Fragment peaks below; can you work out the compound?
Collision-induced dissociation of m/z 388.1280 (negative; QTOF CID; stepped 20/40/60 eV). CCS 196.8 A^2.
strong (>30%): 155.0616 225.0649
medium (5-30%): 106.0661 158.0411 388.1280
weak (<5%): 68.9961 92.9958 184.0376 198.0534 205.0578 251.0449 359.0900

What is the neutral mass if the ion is [M-H]-? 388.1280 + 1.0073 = 389.1353 Da.
Mass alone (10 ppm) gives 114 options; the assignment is C20H18F3N3O2, error +0.4 ppm, RDBE 12.
How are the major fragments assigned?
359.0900 C18H12F3N3O2-, loss of C2H5
251.0449 C12H6F3N2O-, loss of C8H11NO
225.0649 C11H8F3N2-, loss of C9H9NO2
155.0616 C10H7N2-, loss of C10H10F3NO2
106.0661 C7H8N-, loss of C13H9F3N2O2
Which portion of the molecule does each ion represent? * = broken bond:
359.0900 *Oc1ccc(NC(=O)c2cnn(-c3ccccc3C)c2C(F)(F)F)cc1
251.0449 *C(=O)c1cnn(-c2ccccc2C)c1C(F)(F)F
225.0649 *c1cnn(-c2ccccc2C)c1C(F)(F)F
155.0616 *c1cnn(-c2ccccc2C)c1*
Final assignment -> N-(4-ethoxyphenyl)-1-(2-methylphenyl)-5-(trifluoromethyl)-1H-pyrazole-4-carboxamide, C20H18F3N3O2, CCOc1ccc(NC(=O)c2cnn(-c3ccccc3C)c2C(F)(F)F)cc1
